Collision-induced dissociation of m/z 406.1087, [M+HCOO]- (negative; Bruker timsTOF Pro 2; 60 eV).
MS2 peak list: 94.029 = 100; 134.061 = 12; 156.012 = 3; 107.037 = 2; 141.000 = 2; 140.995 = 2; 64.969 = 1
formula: C17H19N3O4S
groups: amide; sulfonamide; benzene ring; pyridine; pyrrolidine
smiles: CNC(=O)c1ccc(S(=O)(=O)N2CCC(Oc3cccnc3)C2)cc1
